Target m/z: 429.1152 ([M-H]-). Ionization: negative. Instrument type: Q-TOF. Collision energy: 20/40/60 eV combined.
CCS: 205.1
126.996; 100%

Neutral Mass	430.1230
Formula	C21H23ClN4O2S
Fragments	126.996 C6H4ClO-
Smiles	CC(CNC(=O)C1CCCN(c2ncnc3sccc23)C1)Oc1ccc(Cl)cc1
